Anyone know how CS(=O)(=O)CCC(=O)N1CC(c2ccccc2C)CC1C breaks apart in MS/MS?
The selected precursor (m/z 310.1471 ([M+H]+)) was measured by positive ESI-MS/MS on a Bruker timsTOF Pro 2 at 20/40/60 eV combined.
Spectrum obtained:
**Abundant [30-100%]** 310.1476 [C16H24NO3S+]; 159.1173 [C12H15+]; 230.1544 [C15H20NO+]; 176.1438 [C12H18N+]; 105.0702 [C8H9+]
**Less abundant [5-30%]** 134.0970 [C9H12N+]; 131.0858 [C10H11+]; 117.0703 [C9H9+]; 135.0113 [C4H7O3S+]; 129.0702 [C10H9+]; 144.0937 [C11H12+]; 115.0545 [C9H7+]
Collision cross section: 176.4
